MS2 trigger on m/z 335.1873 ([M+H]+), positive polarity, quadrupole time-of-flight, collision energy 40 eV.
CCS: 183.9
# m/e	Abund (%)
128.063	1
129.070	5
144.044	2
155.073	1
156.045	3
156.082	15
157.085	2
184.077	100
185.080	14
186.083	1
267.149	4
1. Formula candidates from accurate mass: C20H22N4O (+2.0 ppm), C9H25ClF2N8O (-2.3 ppm), C12H26N6O3S (+3.9 ppm), C12H26F4N4S (-4.2 ppm), C15H28FN2O3P (-6.4 ppm); 32 CHNOPSFCl formulas within 10 ppm
2. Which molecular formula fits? C20H22N4O
3. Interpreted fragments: 267.149 C17H19N2O+; 184.077 C12H10NO+; 156.082 C11H10N+
4. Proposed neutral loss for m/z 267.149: C3H4N2
5. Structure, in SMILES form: C=CCn1cc(C(=O)N2CCCC2Cn2cccn2)c2ccccc21
6. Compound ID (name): 1-(prop-2-en-1-yl)-3-{2-[(1H-pyrazol-1-yl)methyl]pyrrolidine-1-carbonyl}-1H-indole
